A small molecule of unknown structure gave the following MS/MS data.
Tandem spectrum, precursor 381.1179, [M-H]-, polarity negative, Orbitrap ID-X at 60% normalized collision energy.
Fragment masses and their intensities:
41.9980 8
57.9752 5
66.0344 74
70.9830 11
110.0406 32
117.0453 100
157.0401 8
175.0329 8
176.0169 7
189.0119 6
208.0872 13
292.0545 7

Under [M-H]-, neutral M equals 381.1179 + 1.0073 = 382.1252 Da.
Formula: C20H19FN4OS, -3.1 ppm, RDBE 13 (one of 72 candidates at 5 ppm).
Proposed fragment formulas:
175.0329 C9H7N2S-, loss of C11H11FN2O
157.0401 C9H5N2O-, loss of C11H13FN2S
110.0406 C6H5FN-, loss of C14H13N3OS
66.0344 C4H4N-, loss of C16H14FN3OS
41.9980 CNO-, loss of C19H18FN3S; cyanate
Substructure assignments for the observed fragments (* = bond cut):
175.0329 *c1csc(Nc2ccccc2)n1
110.0406 *N(*)c1ccccc1F
Record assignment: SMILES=c1(Nc2ccccc2)nc(C(=O)N2CCN(c3ccccc3F)CC2)cs1; formula=C20H19FN4OS
